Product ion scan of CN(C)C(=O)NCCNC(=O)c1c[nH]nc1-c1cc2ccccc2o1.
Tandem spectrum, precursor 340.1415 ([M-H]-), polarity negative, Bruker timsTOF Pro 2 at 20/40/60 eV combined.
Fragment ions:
101.0387[25] | 129.0342[33]
155.0499[21] | 183.0566[324]
208.0516[320] | 222.0673[311]
252.0778[388] | 295.0834[128]
340.1421[1000]
Ion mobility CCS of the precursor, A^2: 185.2
